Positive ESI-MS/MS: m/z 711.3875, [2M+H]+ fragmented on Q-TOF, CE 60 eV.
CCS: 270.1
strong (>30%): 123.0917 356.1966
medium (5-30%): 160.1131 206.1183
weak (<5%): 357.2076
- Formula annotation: C20H25N3O3
- Key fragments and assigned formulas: 356.1966 C20H26N3O3+, 206.1183 C12H16NO2+, 123.0917 C7H11N2+
- Canonical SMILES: c1ccccc1C1(C(=O)O)CCN(C(=O)Cc2c(C)nn(C)c2C)CC1
